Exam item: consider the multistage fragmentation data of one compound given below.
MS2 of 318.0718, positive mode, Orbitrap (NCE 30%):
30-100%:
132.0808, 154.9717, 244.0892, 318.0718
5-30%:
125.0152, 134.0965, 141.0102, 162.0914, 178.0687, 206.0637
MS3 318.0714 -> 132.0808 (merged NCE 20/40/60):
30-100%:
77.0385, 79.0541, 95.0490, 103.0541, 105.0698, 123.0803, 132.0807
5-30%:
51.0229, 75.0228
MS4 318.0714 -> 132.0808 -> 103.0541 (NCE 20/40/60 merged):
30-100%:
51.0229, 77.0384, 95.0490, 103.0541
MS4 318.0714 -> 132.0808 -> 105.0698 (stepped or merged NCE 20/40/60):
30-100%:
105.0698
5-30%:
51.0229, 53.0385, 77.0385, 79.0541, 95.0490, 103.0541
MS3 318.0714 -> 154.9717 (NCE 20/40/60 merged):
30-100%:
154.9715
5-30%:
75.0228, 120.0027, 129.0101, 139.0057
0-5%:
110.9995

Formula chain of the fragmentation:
C17H17ClNOS+ -(C8H7ClOS)-> C9H10N+ -(CH3N)-> C8H7+
C17H17ClNOS+ -(C8H7ClOS)-> C9H10N+ -(CHN)-> C8H9+
C17H17ClNOS+ -(C10H13NO)-> C7H4ClS+
Which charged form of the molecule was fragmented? [M+H]+. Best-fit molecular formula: C17H16ClNOS. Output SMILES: Cc1cc(C)cc(N2C(=O)CSC2c2ccccc2Cl)c1.
